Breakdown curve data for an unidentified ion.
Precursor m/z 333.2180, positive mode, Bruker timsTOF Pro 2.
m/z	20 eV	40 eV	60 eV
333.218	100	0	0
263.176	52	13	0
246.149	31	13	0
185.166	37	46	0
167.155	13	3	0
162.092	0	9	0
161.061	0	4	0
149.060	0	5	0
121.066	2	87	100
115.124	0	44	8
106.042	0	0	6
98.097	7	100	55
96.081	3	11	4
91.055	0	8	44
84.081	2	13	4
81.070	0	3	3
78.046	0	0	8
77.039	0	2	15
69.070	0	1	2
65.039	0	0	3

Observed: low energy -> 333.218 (C19H29N2O3+) base peak; high energy -> 121.066 (C8H9O+) base peak.
Adduct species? [M+H]+. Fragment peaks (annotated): 263.176 C15H23N2O2+; 246.149 C15H20NO2+; 185.166 C10H21N2O+; 167.155 C10H19N2+; 121.066 C8H9O+; 115.124 C6H15N2+; 98.097 C6H12N+; 96.081 C6H10N+. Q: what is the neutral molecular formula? C19H28N2O3. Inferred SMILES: C1C(CNC(=O)C(C)C)CCCN1C(=O)Cc1cccc(OC)c1.
